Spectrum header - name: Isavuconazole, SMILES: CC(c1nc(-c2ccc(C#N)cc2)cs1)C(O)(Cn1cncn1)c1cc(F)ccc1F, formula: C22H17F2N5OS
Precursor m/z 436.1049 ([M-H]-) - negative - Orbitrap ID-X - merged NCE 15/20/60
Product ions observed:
mz=65.014 int=2 [C3HN2-]
mz=65.998 int=3
mz=68.025 int=2 [C2H2N3-]
mz=85.011 int=11
mz=93.014 int=6 [C6H2F-]
mz=108.020 int=11 [C4H2N3O-]
mz=113.020 int=7 [C6H3F2-]
mz=119.030 int=2
mz=158.006 int=2 [C9H4NS-]
mz=198.025 int=9
mz=202.041 int=4
mz=213.048 int=44 [C12H9N2S-]
mz=222.048 int=100
